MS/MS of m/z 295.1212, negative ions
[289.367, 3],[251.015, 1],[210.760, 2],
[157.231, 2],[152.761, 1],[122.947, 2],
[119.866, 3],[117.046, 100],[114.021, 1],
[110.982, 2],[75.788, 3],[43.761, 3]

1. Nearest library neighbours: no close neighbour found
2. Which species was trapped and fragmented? [M-H]-
3. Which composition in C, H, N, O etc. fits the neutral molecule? C16H16N4O2
4. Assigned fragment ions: 117.046 C7H5N2-
5. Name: N-{4-[5-(1-cyanocyclopentyl)-1,2,4-oxadiazol-3-yl]phenyl}acetamide
6. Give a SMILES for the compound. CC(=O)Nc1ccc(-c2noc(C3(C#N)CCCC3)n2)cc1
7. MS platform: Bruker timsTOF Pro 2
8. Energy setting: 60 eV
9. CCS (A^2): 205.4
